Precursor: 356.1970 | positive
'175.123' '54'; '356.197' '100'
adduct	[M+H]+
neutral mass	355.1896
formula	C20H25N3O3
fragments	175.123 C11H15N2+
smiles	COc1ccc(NC(=O)CN2CCC(c3ccccn3)CC2)cc1OC
instrument	Orbitrap ID-X
collision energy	20% (normalized)
